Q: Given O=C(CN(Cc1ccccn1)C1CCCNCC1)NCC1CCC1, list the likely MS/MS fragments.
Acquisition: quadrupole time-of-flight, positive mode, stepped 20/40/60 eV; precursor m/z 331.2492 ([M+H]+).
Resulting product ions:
major [above 30% of base peak]	98.097 234.161
moderate [5-30%]	121.077 331.250
minor [below 5%]	92.050 149.071
